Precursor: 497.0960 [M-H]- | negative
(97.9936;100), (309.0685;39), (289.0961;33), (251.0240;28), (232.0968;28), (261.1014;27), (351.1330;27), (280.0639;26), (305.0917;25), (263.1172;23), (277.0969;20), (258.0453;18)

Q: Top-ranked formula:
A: C23H22N4O5S2
Q: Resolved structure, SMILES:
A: CCOC(=O)C1(C)C=C(Nc2ccc(S(=O)(=O)Nc3nccs3)cc2)C(=O)N1c1ccccc1
Q: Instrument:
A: Orbitrap ID-X
Q: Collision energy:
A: NCE 45%
